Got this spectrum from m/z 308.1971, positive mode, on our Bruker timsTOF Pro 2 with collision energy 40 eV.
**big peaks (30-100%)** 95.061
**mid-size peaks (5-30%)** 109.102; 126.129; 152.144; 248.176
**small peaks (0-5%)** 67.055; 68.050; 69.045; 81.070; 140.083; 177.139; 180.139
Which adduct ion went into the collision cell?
[M+H]+
Monoisotopic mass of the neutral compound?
307.1896
Empirical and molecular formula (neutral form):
C16H25N3O3
Fragment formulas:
152.144 C10H18N+; 126.129 C8H16N+; 95.061 C5H7N2+
Give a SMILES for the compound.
C1CC(NC(=O)C(C)n2cccn2)(C(=O)OC)CCC1CC
Identified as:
methyl 4-ethyl-1-[2-(1H-pyrazol-1-yl)propanamido]cyclohexane-1-carboxylate
